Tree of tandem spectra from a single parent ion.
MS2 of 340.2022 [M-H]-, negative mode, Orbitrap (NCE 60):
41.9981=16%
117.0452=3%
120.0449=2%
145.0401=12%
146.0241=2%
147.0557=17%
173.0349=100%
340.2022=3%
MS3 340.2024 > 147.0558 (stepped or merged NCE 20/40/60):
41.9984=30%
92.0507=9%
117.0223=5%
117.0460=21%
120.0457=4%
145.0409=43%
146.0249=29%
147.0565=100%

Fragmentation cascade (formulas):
C20H26N3O2- -(C12H19NO)-> C8H7N2O-
FORMULA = C20H27N3O2
SMILES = O=C1NCc2c(NC(=O)N3CCCC4(CCCCC4)CC3)cccc21
